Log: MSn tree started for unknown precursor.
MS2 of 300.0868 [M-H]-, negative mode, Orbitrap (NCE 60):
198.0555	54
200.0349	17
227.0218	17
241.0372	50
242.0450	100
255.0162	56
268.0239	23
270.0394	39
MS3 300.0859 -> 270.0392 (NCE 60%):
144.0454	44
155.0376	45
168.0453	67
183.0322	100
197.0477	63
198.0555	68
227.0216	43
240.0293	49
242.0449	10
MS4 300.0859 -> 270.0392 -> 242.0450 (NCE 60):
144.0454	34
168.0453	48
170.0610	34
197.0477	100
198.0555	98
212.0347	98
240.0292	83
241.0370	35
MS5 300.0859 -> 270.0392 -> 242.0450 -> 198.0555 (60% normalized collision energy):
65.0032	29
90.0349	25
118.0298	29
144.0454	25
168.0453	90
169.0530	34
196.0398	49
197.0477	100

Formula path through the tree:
C16H14NO5- -(C2H6)-> C14H8NO5- -(CO)-> C13H8NO4- -(CO2)-> C12H8NO2-
Formula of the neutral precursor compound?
C16H15NO5
Best-matching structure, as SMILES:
COc1cc2c(c(O)c1OC)c(=O)c1cccc(O)c1n2C
Which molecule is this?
1,5-dihydroxy-2,3-dimethoxy-10-methyl-9-acridone
